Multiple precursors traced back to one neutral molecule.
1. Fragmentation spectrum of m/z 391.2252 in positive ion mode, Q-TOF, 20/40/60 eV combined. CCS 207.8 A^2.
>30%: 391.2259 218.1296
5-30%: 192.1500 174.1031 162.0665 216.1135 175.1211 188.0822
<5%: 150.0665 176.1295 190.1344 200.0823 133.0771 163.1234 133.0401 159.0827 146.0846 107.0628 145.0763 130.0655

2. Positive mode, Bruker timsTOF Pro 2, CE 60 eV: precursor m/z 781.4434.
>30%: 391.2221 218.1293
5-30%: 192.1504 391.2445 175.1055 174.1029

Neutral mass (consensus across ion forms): 390.2179 from 391.2252 as [M+H]+, 390.2181 from 781.4434 as [2M+H]+
Formula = C22H26N6O
Fragments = from the [2M+H]+ precursor, 391.2221 C22H27N6O+, 218.1293 C12H16N3O+, 192.1504 C11H18N3+, 174.1029 C10H12N3+
Smiles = Cn1cc(-c2ccccc2)c(NC(=O)NCc2ccnc(N3CCCCC3)c2)n1
